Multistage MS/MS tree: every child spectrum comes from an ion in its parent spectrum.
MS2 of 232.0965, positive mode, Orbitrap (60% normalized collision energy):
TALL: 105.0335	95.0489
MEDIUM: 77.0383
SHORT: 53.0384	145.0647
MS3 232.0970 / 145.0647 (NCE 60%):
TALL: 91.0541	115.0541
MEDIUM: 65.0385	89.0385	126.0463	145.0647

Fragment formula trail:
C13H14NO3+, minus C3H5NO2 gives C10H9O+
{"adduct": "[M+H]+", "formula": "C13H13NO3", "smiles": "O=C(c1ccccc1)N1CC2CC1(C(=O)O)C2", "name": "2-benzoyl-2-azabicyclo[2.1.1]hexane-1-carboxylic acid"}
